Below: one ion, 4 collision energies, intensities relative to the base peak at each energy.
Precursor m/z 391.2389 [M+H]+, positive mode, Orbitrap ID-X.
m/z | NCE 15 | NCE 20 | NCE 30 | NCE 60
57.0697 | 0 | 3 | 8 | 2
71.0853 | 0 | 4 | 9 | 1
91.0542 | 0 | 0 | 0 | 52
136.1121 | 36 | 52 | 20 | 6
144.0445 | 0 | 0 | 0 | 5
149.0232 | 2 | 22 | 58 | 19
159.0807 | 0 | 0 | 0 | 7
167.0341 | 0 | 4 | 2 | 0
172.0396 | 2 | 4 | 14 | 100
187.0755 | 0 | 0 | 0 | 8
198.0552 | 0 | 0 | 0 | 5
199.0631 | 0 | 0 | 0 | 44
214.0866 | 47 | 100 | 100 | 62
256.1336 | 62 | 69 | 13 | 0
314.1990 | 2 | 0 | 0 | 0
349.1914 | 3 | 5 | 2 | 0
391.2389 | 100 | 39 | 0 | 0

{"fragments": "256.1336 C16H18NO2+, 214.0866 C13H12NO2+, 136.1121 C9H14N+, 91.0542 C7H7+", "formula": "C25H30N2O2", "smiles": "CC(C)c1cc(C=C(C#N)C(=O)NCCCc2ccccc2)cc(C(C)C)c1O"}
